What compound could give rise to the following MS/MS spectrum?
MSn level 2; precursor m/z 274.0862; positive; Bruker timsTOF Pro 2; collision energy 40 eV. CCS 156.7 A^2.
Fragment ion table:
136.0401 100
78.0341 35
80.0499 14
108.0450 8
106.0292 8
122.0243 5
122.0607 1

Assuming [M+H]+, what neutral mass results? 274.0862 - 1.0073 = 273.0789 Da.
Searched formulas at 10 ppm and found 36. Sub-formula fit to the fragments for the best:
C18H11NO2 -0.2 ppm, 100%
C10H15N3O4S +2.2 ppm, 100%
C13H12ClN5 +2.9 ppm, 100%
Both C10H15N3O4S and C18H11NO2 account for the product ions equally. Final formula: C10H15N3O4S (+2.2 ppm, RDBE 5).
Subformula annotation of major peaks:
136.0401 C7H6NO2+, loss of C3H10N2O2S
108.0450 C6H6NO+, loss of C4H10N2O3S
106.0292 C6H4NO+, loss of C4H12N2O3S
80.0499 C5H6N+, loss of C5H10N2O4S
78.0341 C5H4N+, loss of C5H12N2O4S
Portions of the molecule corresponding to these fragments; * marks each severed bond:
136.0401 *C(=O)c1cccnc1OC
108.0450 *c1cccnc1OC
106.0292 *c1cccnc1OC
80.0499 *c1cccnc1*
Record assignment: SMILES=COc1ncccc1C(=O)NCC(C)S(N)(=O)=O; formula=C10H15N3O4S
